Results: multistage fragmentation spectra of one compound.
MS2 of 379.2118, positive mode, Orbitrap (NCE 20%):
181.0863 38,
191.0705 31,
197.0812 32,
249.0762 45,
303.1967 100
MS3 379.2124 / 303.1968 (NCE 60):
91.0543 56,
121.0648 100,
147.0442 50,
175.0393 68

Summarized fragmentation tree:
C21H31O6+, minus C2H4O3 gives C19H27O3+
{"adduct": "[M+H]+", "formula": "C21H30O6", "smiles": "CCCCCCCCCC(=CC1=C(C)C(=O)C(OC)=C(OC)C1=O)C(=O)O"}
